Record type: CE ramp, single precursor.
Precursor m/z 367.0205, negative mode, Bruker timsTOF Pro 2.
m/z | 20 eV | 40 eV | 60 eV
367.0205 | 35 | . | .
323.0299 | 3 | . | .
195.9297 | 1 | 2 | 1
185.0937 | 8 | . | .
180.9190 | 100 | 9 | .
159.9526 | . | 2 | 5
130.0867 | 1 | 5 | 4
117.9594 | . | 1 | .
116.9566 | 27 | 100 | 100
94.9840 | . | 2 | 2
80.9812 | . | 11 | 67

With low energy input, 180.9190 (C4H2ClO2S2-) is the prominent product ion; with high energy input, 116.9566 (C4H2ClS-) is.
- Precursor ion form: [M-H]-
- State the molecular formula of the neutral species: C12H17ClN2O5S2
- Proposed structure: CCCCC(NC(=O)CNS(=O)(=O)c1ccc(Cl)s1)C(=O)O
- What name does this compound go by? (2S)-2-[2-(5-chlorothiophene-2-sulfonamido)acetamido]hexanoic acid
